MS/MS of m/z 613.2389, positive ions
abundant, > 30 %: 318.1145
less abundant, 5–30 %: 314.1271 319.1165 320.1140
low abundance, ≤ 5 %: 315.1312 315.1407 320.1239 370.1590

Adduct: [2M+Na]+
Formula: C15H21NO3S
Fragments: 318.1145 C15H21NNaO3S+
Instrument: Bruker timsTOF Pro 2
Collision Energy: 20 eV
Ccs: 235.0
